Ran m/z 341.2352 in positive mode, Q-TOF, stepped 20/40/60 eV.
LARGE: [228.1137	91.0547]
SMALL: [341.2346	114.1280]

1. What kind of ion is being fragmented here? [M+H]+
2. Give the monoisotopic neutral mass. 340.2263
3. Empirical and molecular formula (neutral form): C20H28N4O
4. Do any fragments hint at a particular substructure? 91.0547 = benzyl/tropylium
5. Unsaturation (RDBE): 9
6. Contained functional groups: urea; benzene ring; piperidine; imidazole
7. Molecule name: N-[2-(1-benzyl-1H-imidazol-2-yl)ethyl]-2,3-dimethylpiperidine-1-carboxamide
8. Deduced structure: CC1CCCN(C(=O)NCCc2nccn2Cc2ccccc2)C1C
